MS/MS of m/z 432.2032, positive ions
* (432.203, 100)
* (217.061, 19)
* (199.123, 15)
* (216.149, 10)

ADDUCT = [M+H]+
NEUTRAL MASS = 431.1957
CANDIDATE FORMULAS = C24H25N5O3 (+0.4 ppm), C17H31F2NO9 (-1.8 ppm), C21H31F2NO4S (+4.0 ppm); 60 CHNOPSFCl formulas within 5 ppm
FORMULA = C24H25N5O3
FRAGMENTS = 217.061 C11H9N2O3+, 216.149 C13H18N3+, 199.123 C13H15N2+
SMILES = N#Cc1ccc(CN2CCC(NC(=O)CC3NC(=O)c4ccccc4NC3=O)CC2)cc1
INSTRUMENT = Orbitrap ID-X
COLLISION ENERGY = NCE 20
